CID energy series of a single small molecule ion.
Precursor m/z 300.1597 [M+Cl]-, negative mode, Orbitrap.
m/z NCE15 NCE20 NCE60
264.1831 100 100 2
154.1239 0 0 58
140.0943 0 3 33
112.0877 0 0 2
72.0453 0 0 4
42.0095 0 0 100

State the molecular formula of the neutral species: C13H23N5O. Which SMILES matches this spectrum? C1CCC(C)(C)C1C(=O)N(C)CC(C)c1nn[nH]n1.
